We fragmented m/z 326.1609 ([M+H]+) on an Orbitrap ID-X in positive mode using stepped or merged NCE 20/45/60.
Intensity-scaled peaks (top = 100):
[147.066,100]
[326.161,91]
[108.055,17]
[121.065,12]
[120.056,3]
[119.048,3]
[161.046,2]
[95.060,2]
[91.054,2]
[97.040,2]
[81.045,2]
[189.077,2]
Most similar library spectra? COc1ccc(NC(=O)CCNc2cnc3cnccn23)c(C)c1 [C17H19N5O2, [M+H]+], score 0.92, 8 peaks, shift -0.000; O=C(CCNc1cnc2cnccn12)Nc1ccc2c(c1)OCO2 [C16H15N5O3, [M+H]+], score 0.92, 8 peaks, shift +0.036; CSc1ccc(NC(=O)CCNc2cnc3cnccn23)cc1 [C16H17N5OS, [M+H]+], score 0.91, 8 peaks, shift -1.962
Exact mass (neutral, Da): 325.1539
Formula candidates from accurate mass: C17H19N5O2 (-0.8 ppm), C14H23ClF3N3 (+1.1 ppm), C12H20ClN9 (+1.9 ppm); 15 CHNOPSFCl formulas within 5 ppm
Neutral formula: C17H19N5O2
Determine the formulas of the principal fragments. 147.066 C7H7N4+, 121.065 C8H9O+, 120.056 C6H6N3+
So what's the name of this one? 3-({IMIDAZO[1,2-A]PYRAZIN-3-YL}AMINO)-N-[(3-METHOXYPHENYL)METHYL]PROPANAMIDE
Structure, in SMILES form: COc1cccc(CNC(=O)CCNc2cnc3cnccn23)c1
